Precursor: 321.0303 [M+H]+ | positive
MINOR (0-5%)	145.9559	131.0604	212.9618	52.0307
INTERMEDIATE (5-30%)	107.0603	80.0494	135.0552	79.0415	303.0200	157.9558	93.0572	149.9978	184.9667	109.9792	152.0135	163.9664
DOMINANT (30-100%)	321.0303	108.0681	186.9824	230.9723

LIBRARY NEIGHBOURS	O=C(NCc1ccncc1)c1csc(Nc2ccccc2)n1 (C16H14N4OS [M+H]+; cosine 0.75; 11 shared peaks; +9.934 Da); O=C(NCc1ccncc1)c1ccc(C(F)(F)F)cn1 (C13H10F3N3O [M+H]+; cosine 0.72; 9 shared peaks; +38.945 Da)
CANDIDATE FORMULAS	C14H10Cl2N4O (-0.4 ppm), C11H13ClN2O5S (-1.1 ppm), C8H7F2N6O4P (-1.3 ppm), C18H9O4P (-2.6 ppm), C12H8N4O5S (+4.6 ppm); 53 CHNOPSFCl formulas within 5 ppm
FORMULA	C14H10Cl2N4O
SMILES	C(=O)(NCc1ccncc1)c1cn2cc(Cl)cc(Cl)c2n1
INSTRUMENT	Orbitrap ID-X, MSn scans merged into one pseudo-MS2
COLLISION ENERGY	merged NCE 20/40/45/60
